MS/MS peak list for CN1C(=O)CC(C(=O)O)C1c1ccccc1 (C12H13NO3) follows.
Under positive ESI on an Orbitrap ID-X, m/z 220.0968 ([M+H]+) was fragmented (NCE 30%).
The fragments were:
#m/z height
58.029 56
91.054 12
115.054 11
117.070 100
119.086 3
120.081 12
133.065 6
143.049 78
145.065 6
146.096 2
161.060 8
174.091 40
176.107 20
202.086 51
220.097 8
